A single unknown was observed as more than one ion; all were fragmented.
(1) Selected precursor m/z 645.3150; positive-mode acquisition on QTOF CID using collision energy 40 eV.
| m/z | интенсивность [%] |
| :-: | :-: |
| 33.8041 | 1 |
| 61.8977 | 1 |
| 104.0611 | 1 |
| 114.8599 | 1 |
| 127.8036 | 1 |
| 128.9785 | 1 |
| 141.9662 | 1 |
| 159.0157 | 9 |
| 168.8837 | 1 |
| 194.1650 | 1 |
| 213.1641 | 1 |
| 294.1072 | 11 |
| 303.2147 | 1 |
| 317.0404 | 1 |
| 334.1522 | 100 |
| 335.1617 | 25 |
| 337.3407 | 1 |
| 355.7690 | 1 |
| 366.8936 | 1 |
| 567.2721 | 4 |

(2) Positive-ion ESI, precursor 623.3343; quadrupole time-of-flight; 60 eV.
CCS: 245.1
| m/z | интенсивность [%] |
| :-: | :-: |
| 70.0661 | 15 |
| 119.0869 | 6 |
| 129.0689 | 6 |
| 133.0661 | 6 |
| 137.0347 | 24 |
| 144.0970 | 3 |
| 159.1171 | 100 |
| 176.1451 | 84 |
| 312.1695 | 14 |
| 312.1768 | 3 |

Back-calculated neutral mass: 311.1629 from 645.3150 as [2M+Na]+; 311.1635 from 623.3343 as [2M+H]+.
{"formula": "C18H21N3O2", "fragments": "from the [2M+H]+ precursor, 176.1451 C12H18N+, 159.1171 C12H15+, 137.0347 C6H5N2O2+, 119.0869 C9H11+, 70.0661 C4H8N+", "name": "5-[2-(3,4-dimethylphenyl)pyrrolidine-1-carbonyl]-1H-pyrrole-3-carboxamide", "smiles": "c1(C(N)=O)c[nH]c(C(=O)N2CCCC2c2ccc(C)c(C)c2)c1"}
